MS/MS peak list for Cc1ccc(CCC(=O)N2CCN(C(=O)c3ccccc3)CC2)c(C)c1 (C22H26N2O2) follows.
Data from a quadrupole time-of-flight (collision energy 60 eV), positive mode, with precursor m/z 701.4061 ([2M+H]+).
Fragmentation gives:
ProductMz: 105.034 191.118 119.085 148.077 77.038 134.109 192.008
height: 1.00 0.95 0.49 0.05 0.04 0.04 0.03
CCS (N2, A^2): 279.1
